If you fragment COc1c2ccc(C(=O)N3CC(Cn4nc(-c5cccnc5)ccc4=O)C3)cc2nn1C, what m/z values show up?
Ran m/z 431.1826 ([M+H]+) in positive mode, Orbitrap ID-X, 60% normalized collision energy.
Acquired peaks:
- [146.0473] 39 (C8H6N2O+)
- [161.0709] 27 (C9H9N2O+)
- [174.0423] 73 (C9H6N2O2+)
- [174.0661] 32 (C9H8N3O+)
- [179.0815] 39
- [186.0661] 55 (C10H8N3O+)
- [189.0658] 100 (C10H9N2O2+)
- [244.1081] 22 (C13H14N3O2+)
